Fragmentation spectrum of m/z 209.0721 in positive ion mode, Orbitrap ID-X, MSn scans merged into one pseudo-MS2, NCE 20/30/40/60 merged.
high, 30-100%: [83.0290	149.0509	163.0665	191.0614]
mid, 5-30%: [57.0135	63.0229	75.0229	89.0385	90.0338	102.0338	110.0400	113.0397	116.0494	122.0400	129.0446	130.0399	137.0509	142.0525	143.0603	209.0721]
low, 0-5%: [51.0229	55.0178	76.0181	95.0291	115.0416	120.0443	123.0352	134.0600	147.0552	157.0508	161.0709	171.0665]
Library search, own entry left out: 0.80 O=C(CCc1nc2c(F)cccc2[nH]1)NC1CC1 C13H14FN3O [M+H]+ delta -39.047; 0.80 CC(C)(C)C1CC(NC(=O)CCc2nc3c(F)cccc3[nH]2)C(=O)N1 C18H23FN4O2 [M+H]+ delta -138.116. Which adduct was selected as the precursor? [M+H]+. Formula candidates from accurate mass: C10H9FN2O2 (+0.1 ppm), C11H13O2P (-2.4 ppm), C12H13ClO (-3.2 ppm), C5H10ClFN6 (+4.2 ppm). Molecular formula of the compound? C10H9FN2O2. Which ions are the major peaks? 191.0614 C10H8FN2O+; 163.0665 C9H8FN2+; 149.0509 C8H6FN2+; 143.0603 C9H7N2+; 142.0525 C9H6N2+. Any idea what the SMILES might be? O=C(O)CCc1nc2c(F)cccc2[nH]1.
